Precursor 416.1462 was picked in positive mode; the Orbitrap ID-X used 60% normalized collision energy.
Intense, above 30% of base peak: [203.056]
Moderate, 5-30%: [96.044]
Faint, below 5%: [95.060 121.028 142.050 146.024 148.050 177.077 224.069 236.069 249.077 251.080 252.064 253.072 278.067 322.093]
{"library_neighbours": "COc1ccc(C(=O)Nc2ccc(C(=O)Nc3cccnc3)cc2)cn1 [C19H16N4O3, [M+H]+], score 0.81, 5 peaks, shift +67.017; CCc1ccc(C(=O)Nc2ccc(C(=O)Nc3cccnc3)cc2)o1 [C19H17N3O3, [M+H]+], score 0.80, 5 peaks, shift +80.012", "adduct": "[M+H]+", "formula": "C21H17N7O3", "precursor_ion": "C21H18N7O3+", "smiles": "Cc1c(C(=O)Nc2cccc(C(=O)Nc3ccncc3)c2)cnn1-c1ccc(=O)[nH]n1"}
